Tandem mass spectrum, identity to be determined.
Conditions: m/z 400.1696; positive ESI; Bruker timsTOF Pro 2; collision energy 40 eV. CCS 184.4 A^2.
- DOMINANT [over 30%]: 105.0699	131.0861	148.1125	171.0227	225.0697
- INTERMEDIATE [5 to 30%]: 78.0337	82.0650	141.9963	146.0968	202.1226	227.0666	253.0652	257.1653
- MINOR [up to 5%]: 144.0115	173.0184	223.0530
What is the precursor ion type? [M+H]+. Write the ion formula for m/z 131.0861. C10H11+. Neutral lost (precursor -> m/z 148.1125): C11H12N2O3S. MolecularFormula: C21H25N3O3S. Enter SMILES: O=C(C1CCN(S(=O)(=O)c2cccnc2)CC1)N1CCCc2ccccc2C1. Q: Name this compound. 2-[1-(pyridine-3-sulfonyl)piperidine-4-carbonyl]-2,3,4,5-tetrahydro-1H-2-benzazepine.
